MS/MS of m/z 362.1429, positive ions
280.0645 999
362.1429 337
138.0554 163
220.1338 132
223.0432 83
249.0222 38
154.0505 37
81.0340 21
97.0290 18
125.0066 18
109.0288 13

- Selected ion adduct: [M+H]+
- Based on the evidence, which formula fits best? C19H23NO4S
- State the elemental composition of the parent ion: C19H24NO4S+
- Product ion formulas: 280.0645 C13H14NO4S+; 249.0222 C12H9O4S+; 223.0432 C11H11O3S+; 220.1338 C13H18NO2+; 138.0554 C7H8NO2+
- What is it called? 3-[(benzenesulfonyl)methyl]-N-cyclohexyl-N-methylfuran-2-carboxamide
- Resolved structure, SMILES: CN(C(=O)c1occc1CS(=O)(=O)c1ccccc1)C1CCCCC1
- Which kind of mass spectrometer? Bruker timsTOF Pro 2
- Energy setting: 20 eV
- CCS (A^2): 184.8
